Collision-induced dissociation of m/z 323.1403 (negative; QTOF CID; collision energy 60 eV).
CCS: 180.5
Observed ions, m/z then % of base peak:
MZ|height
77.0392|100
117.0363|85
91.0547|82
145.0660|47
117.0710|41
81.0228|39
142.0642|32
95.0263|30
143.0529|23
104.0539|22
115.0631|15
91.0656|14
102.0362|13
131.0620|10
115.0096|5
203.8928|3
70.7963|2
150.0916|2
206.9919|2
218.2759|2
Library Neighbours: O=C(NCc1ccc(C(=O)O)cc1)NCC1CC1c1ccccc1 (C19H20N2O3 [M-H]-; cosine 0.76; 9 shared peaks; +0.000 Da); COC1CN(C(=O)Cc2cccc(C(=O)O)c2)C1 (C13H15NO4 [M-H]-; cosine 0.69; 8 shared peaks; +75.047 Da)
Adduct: [M-H]-
Neutral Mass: 324.1474
Formula: C19H20N2O3
Fragments: 145.0660 C10H9O-, 131.0620 C8H7N2-, 117.0710 C9H9-, 117.0363 C8H5O-, 102.0362 C7H4N-, 91.0547 C7H7-, 81.0228 C4H3NO-, 77.0392 C6H5-
Groups: carboxylic acid, urea, benzene ring
Smiles: O=C(NCc1cccc(C(=O)O)c1)NCC1CC1c1ccccc1
